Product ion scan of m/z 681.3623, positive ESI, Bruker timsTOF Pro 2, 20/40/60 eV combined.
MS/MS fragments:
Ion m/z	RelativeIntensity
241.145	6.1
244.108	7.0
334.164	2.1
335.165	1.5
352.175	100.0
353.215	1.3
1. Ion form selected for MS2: [2M+Na]+
2. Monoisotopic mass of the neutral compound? 329.1852
3. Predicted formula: C17H23N5O2
4. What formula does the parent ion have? C34H46N10NaO4+
5. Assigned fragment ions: 352.175 C17H23N5NaO2+
6. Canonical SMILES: CCn1nc(C)c(C(=O)N(C)CC(=O)Nc2cc(C)ccn2)c1C
